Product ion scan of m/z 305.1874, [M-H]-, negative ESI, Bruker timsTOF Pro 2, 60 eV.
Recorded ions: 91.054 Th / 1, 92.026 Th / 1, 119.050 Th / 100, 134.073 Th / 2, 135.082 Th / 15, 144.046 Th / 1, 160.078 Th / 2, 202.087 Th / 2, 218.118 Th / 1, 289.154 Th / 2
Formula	C17H26N2O3
Fragments	135.082 C9H11O-, 119.050 C8H7O-
Smiles	CC(C)c1ccc(C(=O)NCC(C)N2CCOCC2)c(O)c1
Name	2-hydroxy-N-[2-(morpholin-4-yl)propyl]-4-(propan-2-yl)benzamide
